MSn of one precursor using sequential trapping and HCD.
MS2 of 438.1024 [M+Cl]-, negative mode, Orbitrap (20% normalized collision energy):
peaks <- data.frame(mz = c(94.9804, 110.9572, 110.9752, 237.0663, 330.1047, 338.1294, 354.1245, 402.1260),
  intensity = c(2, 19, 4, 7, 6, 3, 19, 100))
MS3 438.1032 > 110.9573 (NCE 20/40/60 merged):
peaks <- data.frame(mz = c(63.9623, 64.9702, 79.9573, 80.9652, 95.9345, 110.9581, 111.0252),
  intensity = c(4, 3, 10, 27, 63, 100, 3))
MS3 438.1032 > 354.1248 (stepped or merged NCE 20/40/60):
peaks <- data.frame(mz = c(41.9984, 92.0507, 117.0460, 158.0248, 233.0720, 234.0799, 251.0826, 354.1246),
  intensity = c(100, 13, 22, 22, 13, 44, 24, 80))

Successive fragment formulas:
C23H18ClFN3O3- -(CH2ClFO)-> C22H16N3O2-
1. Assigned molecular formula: C23H18FN3O3
2. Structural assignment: CC(Oc1ccccc1F)C(=O)Nc1ccc(-c2nc(-c3ccccc3)no2)cc1
